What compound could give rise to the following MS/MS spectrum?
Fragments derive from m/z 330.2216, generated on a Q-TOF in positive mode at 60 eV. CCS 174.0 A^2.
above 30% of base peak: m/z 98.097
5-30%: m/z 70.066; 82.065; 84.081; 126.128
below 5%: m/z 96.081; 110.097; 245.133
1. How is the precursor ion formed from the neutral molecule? [M+H]+
2. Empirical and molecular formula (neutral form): C16H31N3O2S
3. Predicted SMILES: O=S(=O)(C1CCN(CCCN2CCCCC2)C1)N1CCCC1
